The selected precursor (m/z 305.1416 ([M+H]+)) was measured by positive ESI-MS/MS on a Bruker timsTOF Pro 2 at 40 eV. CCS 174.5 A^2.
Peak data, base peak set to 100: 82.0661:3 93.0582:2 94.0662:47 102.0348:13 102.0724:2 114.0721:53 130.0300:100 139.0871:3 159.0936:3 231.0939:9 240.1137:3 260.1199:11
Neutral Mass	304.1336
Fragments	260.1199 C14H15FN3O+, 231.0939 C13H12FN2O+, 114.0721 C6H9FN+, 102.0348 C4H5FNO+, 82.0661 C5H8N+
Formula	C15H17FN4O2
Groups	amide; tertiary amine; nitrile; benzene ring; pyrrolidine
Smiles	N#Cc1ccc(C(=O)NCC2CC(F)CN2CC(N)=O)cc1
